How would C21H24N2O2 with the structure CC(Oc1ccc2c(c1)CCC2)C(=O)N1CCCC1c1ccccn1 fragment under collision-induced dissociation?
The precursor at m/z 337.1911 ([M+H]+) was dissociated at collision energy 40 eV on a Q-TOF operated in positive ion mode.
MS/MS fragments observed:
[106.0656,51] = C7H8N+
[107.0734,100] = C7H9N+
[117.0659,27]
[132.0813,47] = C9H10N+
[147.0923,46] = C9H11N2+
[149.1078,38] = C9H13N2+
[161.0967,60] = C11H13O+
[203.1184,33] = C12H15N2O+
Ion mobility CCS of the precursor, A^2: 178.6
